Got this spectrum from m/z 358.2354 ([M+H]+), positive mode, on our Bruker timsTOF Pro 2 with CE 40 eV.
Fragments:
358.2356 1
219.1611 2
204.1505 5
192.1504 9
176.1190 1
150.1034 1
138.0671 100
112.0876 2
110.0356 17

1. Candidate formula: C18H27N7O
2. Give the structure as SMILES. CCn1nc(C)c(C(=O)N2CC(c3nc(C(C)C)n[nH]3)C(C3CC3)C2)n1
